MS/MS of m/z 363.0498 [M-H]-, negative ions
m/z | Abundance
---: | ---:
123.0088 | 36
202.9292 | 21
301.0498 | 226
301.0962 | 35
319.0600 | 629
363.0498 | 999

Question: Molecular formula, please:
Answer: C20H12O7
Question: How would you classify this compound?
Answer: Organoheterocyclic compounds > Benzopyrans > 1-benzopyrans
Question: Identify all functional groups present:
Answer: lactone; phenol; benzene ring
Question: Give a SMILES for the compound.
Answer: O=C1OC2(c3ccccc31)c1ccc(O)c(O)c1Oc1c2ccc(O)c1O
Question: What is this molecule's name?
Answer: Gallein
Question: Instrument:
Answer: Orbitrap ID-X
Question: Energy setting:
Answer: NCE 20
